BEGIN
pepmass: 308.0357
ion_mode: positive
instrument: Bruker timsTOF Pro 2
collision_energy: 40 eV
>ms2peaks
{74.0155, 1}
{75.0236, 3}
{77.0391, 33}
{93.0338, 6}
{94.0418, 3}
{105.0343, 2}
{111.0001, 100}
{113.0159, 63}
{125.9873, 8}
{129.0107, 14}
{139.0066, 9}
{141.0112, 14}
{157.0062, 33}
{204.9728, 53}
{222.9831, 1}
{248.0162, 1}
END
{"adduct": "[M+H]+", "neutral_mass": "307.0281", "precursor_ion": "C11H15ClNO5S+", "fragments": "204.9728 C7H6ClO3S+, 141.0112 C7H6ClO+, 129.0107 C6H6ClO+, 113.0159 C6H6Cl+, 111.0001 C6H4Cl+, 93.0338 C6H5O+, 77.0391 C6H5+, 75.0236 C6H3+", "diagnostic_ions": "77.0391 = phenyl", "formula": "C11H14ClNO5S", "rdbe": "5", "groups": "carboxylic acid, methoxy, sulfonamide, benzene ring, aryl chloride", "smiles": "N(C)(CCC(=O)O)S(=O)(=O)c1cc(Cl)ccc1OC", "name": "3-(N-methyl-5-chloro-2-methoxybenzenesulfonamido)propanoic acid"}
